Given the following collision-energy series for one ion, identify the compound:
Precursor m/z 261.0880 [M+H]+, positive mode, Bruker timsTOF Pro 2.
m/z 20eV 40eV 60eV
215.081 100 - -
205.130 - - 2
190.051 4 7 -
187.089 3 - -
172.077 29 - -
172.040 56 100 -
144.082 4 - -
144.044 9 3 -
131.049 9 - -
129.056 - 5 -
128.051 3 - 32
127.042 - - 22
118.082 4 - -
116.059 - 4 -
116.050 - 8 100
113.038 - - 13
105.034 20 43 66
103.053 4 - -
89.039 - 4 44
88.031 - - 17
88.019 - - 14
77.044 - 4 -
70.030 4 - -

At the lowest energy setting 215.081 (C12H11N2O2+) is the base peak; at the highest, 116.050 (C8H6N+) is.
Q: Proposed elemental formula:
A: C13H12N2O4
Q: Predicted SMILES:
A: c1cccc(-c2cc(C(=O)NC(C)C(=O)O)no2)c1
Q: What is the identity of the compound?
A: 2-[(5-phenyl-1,2-oxazol-3-yl)formamido]propanoic acid
